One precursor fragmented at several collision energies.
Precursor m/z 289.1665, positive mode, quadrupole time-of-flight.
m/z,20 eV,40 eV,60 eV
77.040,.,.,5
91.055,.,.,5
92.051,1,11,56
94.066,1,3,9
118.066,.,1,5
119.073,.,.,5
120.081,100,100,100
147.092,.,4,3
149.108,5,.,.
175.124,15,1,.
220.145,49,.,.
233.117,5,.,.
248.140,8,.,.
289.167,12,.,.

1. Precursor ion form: [M+H]+
2. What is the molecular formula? C15H20N4O2
3. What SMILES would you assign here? Cc1ccnc(C(C)N2CC(OCc3nc(C)no3)C2)c1
